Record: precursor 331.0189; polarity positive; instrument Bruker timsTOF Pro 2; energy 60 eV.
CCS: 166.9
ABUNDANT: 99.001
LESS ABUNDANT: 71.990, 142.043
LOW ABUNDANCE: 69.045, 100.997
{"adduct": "[M+H]+", "neutral_mass": "330.0109", "precursor_ion": "C12H13Cl2N4OS+", "formula": "C12H12Cl2N4OS", "rdbe": "8", "smiles": "C(C(=O)Nc1c(Cl)cccc1Cl)N(C)c1nnc(C)s1"}
